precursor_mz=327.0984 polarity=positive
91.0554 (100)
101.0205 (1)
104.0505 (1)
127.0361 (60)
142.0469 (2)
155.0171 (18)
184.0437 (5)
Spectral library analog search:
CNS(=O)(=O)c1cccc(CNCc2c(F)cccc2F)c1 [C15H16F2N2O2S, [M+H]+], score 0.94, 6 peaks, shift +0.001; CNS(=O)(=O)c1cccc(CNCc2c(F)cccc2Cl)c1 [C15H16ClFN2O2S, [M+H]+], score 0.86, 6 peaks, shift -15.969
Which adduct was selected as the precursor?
[M+H]+
Write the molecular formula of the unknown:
C15H16F2N2O2S
Translate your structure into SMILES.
c1(S(=O)(=O)NC)cccc(CNCc2cc(F)ccc2F)c1
Exam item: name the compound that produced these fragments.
3-({[(2,5-difluorophenyl)methyl]amino}methyl)-N-methylbenzene-1-sulfonamide
MS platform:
Bruker timsTOF Pro 2
CE:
40 eV
